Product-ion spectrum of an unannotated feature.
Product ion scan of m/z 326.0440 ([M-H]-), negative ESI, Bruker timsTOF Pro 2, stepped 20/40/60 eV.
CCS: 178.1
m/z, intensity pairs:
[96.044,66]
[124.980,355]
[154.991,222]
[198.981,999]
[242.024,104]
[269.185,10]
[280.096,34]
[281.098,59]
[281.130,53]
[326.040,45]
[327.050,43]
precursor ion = C14H13ClNO6-
formula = C14H14ClNO6
rdbe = 8
groups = carboxylic acid, amide, benzene ring, morpholine, aryl chloride
smiles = O=C(O)CC1CN(C(=O)c2cc(Cl)c3c(c2)OCO3)CCO1
